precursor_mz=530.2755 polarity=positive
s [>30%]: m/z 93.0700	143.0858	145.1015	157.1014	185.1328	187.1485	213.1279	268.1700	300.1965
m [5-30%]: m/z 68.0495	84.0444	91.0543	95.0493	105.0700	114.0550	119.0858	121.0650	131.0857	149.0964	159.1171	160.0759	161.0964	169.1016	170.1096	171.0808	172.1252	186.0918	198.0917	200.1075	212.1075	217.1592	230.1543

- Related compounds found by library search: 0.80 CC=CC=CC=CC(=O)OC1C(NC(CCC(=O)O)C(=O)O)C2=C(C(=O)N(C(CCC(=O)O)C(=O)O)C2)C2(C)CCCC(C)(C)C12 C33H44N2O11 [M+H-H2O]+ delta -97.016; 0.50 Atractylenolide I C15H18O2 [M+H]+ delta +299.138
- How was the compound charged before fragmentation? [M+H]+
- Neutral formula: C29H39NO8
- Compound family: Organic acids and derivatives > Carboxylic acids and derivatives > Amino acids, peptides, and analogues
- Groups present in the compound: carboxylic acid, ester, lactam, methoxy
- Report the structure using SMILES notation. CC=CC=CC=CC(=O)OC1C(OC)C2=C(C(=O)N(C(CCC(=O)O)C(=O)O)C2)C2(C)CCCC(C)(C)C12
- Instrument: Orbitrap ID-X
- Which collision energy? NCE 60
